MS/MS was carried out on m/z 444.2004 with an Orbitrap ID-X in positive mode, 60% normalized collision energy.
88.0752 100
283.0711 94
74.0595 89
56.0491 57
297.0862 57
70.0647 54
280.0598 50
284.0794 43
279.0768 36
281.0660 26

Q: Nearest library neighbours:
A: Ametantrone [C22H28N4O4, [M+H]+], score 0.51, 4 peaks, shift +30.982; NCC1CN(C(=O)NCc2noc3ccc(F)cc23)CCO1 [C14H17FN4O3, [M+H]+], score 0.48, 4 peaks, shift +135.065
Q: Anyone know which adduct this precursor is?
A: [M]+
Q: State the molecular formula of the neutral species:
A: C22H28N4O6
Q: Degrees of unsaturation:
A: 11
Q: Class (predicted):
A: Benzenoids > Anthracenes > Anthraquinones
Q: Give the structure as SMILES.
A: O=C1c2c(O)ccc(O)c2C(=O)c2c(NCCNCCO)ccc(NCCNCCO)c21
Q: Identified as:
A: mitoxantrone
